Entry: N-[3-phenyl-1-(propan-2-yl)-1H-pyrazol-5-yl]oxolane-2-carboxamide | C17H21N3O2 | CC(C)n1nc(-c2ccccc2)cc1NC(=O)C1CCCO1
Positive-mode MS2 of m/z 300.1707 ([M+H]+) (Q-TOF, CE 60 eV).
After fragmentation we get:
- > 30 %: 160.088 [C9H10N3+] 143.061 [C9H7N2+] 118.065 116.050 77.039 [C6H5+] 71.049 [C4H7O+]
- 5–30 %: 170.072 [C10H8N3+] 91.055
Collision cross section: 176.4
